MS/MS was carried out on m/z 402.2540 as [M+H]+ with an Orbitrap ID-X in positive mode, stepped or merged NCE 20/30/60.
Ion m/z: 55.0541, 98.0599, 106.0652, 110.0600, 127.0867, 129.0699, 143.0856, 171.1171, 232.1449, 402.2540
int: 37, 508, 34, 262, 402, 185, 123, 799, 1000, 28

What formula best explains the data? C26H31N3O
2D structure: C1CN(C2CCC3CCCc4cccc2c43)CCC12C(=O)NCN2c1ccccc1
